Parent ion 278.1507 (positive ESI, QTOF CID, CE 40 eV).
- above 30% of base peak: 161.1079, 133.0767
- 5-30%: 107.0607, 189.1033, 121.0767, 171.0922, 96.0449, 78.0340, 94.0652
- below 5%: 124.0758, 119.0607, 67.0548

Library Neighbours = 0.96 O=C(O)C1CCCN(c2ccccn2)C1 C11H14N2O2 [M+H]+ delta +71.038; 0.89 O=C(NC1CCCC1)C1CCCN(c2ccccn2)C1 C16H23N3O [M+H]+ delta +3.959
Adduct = [M+H]+
Neutral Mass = 277.1426
Formula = C14H19N3O3
Fragments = 189.1033 C11H13N2O+, 161.1079 C10H13N2+, 133.0767 C8H9N2+, 121.0767 C7H9N2+, 107.0607 C6H7N2+
Groups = carboxylic acid, amide, pyridine, piperidine
Smiles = O=C(O)CCNC(=O)C1CCCN(c2ccccn2)C1
